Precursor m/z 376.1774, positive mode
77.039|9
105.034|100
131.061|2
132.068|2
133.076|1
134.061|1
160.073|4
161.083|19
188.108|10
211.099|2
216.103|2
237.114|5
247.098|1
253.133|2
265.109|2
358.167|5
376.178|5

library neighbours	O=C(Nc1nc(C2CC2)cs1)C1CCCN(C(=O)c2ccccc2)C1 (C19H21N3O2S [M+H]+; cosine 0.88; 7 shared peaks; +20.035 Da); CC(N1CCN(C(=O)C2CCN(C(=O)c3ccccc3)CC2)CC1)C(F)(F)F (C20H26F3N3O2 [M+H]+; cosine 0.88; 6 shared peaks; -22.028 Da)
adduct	[M+H]+
candidate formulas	C15H26ClF4N3O (+0.2 ppm), C13H23ClFN9O (+0.8 ppm), C21H21N5O2 (+1.6 ppm), C21H26FNO2S (+8.8 ppm), C13H28F2N3O5P (-8.9 ppm); 72 CHNOPSFCl formulas within 10 ppm
formula	C21H21N5O2
precursor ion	C21H22N5O2+
fragments	237.114 C14H13N4+; 188.108 C12H14NO+; 161.083 C8H9N4+; 105.034 C7H5O+; 77.039 C6H5+
smiles	O=C(Nc1cc(-c2ccncc2)n[nH]1)C1CCN(C(=O)c2ccccc2)CC1
name	1-benzoyl-N-[3-(pyridin-4-yl)-1H-pyrazol-5-yl]piperidine-4-carboxamide
instrument	Bruker timsTOF Pro 2
collision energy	40 eV
ccs	199.2
